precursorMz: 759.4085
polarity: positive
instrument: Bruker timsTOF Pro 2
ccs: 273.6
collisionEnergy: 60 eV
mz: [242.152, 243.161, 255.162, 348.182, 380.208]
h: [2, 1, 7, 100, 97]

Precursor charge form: [2M+H]+. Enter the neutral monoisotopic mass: 379.2008. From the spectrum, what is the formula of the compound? C21H25N5O2. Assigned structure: COC(=O)c1cc(CNc2cc(-c3nnc4n3CCCCC4)ccc2C)c[nH]1.
